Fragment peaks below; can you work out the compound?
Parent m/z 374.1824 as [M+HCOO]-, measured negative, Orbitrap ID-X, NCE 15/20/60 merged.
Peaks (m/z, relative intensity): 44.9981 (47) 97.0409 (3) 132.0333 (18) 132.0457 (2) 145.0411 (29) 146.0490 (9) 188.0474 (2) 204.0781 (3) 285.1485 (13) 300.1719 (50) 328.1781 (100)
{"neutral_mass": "329.1852", "precursor_ion": "C18H24N5O4-", "neutral_losses": "CH2O2 (formic acid from the adduct) to 328.1781", "formula": "C17H23N5O2", "smiles": "COc1ccc(-c2cn(CC(=O)NC3CCCCCC3)nn2)cn1"}
